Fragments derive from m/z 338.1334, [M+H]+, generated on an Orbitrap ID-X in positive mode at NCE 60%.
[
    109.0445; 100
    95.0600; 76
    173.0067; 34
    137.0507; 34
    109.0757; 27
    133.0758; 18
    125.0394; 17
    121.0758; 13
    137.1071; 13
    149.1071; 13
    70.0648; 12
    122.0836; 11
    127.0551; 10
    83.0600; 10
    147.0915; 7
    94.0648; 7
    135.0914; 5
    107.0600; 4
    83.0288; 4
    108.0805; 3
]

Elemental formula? C16H20FN3O2S
Formula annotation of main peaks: 173.0067 C7H6FO2S+; 109.0445 C7H6F+; 95.0600 C5H7N2+
RDBE: 8
Groups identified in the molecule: sulfonamide, benzene ring, piperidine, pyrazole, aryl fluoride
Resolved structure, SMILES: Cc1cc(F)ccc1S(=O)(=O)N1CCCC(c2cnn(C)c2)C1
